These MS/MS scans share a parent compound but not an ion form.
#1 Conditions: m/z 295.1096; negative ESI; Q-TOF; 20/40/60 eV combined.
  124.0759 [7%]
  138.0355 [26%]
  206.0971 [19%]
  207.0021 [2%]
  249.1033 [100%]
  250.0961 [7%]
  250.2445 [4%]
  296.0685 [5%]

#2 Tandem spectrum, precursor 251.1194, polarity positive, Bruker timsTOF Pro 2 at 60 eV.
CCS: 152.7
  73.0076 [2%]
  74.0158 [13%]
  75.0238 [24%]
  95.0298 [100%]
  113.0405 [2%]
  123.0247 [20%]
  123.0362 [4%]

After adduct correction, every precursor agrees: 250.1114 from 295.1096 as [M+HCOO]-, 250.1121 from 251.1194 as [M+H]+.
1. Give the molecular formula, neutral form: C13H15FN2O2
2. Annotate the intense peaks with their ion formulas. from the [M+HCOO]- precursor, 249.1033 C13H14FN2O2-; 206.0971 C12H13FNO-; 138.0355 C7H5FNO-; 124.0759 C7H10NO-
3. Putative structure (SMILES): CC1CN(C(=O)c2ccc(F)cc2)CC1C(N)=O
